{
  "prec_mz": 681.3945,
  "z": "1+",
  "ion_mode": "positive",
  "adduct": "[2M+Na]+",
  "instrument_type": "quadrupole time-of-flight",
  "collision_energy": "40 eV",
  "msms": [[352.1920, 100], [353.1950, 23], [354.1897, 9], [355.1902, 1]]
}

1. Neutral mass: 329.2025
2. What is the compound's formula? C17H31NO3S
3. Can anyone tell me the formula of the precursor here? C34H62N2NaO6S2+
4. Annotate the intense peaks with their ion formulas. 352.1920 C17H31NNaO3S+
5. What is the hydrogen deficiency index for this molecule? 3
